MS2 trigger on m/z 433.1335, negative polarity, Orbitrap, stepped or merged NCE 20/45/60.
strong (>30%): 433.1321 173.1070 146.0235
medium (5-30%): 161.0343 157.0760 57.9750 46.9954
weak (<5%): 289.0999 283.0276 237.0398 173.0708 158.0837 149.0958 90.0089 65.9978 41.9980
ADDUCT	[M-H]-
NEUTRAL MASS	434.1413
PRECURSOR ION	C23H21N4O3S-
FRAGMENTS	46.9954 CH3S-
DIAGNOSTIC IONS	41.9980 = cyanate
FORMULA	C23H22N4O3S
RDBE	15
GROUPS	thioether, benzene ring, pyrimidine
SMILES	CSc1nc(Oc2cc(C)cc(C(C)C)c2)cc(-n2[nH]c(=O)c3ccccc3c2=O)n1
NAME	4-hydroxy-2-[6-(3-isopropyl-5-methylphenoxy)-2-(methylsulfanyl)-4-pyrimidinyl]-1(2H)-phthalazinone
